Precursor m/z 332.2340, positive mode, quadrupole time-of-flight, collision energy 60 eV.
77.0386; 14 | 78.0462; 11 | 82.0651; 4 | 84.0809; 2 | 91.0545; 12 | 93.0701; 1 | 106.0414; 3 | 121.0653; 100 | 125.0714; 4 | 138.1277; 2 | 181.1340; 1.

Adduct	[M+H]+
Candidate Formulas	C19H29N3O2 (+2.3 ppm), C17H34NO3P (-2.7 ppm), C14H29F4N3O (+6.2 ppm); 14 CHNOPSFCl formulas within 10 ppm
Formula	C19H29N3O2
Fragments	121.0653 C8H9O+; 91.0545 C7H7+; 82.0651 C5H8N+; 78.0462 C6H6+; 77.0386 C6H5+
Diagnostic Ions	121.0653 = methoxybenzyl, 91.0545 = benzyl/tropylium, 84.0809 = tetrahydropyridinium (piperidine type), 77.0386 = phenyl
Smiles	C=C(C)CN1CCC(NC(=O)N(C)Cc2ccc(OC)cc2)CC1
